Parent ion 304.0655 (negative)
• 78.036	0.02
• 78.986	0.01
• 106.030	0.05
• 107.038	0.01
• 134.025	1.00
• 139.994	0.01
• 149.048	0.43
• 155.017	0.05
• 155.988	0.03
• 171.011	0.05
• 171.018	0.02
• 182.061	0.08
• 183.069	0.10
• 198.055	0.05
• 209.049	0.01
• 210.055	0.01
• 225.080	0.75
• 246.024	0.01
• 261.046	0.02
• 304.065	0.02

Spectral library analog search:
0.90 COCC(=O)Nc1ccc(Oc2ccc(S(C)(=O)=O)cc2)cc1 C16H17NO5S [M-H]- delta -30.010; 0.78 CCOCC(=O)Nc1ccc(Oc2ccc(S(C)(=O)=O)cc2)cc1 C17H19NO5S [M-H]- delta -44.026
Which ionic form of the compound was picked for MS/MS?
[M-H]-
Which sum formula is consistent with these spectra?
C15H15NO4S
Give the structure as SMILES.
CC(=O)Nc1ccc(Oc2ccc(S(C)(=O)=O)cc2)cc1
Which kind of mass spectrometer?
Bruker timsTOF Pro 2
Collision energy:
40 eV
Collision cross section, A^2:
178.6
